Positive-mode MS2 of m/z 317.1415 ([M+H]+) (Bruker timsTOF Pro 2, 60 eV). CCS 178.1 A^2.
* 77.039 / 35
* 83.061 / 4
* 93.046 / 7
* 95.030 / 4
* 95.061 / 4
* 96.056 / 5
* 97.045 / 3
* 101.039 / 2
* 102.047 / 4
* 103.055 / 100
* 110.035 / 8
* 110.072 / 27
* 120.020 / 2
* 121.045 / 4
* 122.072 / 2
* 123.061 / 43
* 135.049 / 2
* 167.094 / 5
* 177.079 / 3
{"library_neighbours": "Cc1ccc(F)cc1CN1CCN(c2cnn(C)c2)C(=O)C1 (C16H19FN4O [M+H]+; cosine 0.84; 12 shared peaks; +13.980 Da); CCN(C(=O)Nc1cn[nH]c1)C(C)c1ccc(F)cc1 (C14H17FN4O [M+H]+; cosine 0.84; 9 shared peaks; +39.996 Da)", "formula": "C16H17FN4O2", "smiles": "CC(C(=O)Nc1cc2n(n1)CCN(C)C2=O)c1cccc(F)c1"}
